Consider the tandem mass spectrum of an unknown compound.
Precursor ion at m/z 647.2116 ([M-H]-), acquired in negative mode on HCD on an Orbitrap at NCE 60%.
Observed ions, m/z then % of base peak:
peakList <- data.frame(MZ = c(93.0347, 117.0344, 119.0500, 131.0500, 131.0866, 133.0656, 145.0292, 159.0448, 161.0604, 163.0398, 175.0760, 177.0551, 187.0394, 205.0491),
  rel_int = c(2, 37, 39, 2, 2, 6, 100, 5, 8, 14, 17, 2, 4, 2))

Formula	C35H36O12
Smiles	O1C(COC(=O)C=Cc2ccc(O)cc2)C(OC(=O)C=Cc2ccc(O)cc2)C(O)C(O)C1OC1Cc2cc(O)cc(O)c2C(C)C1
Name	feroxin B
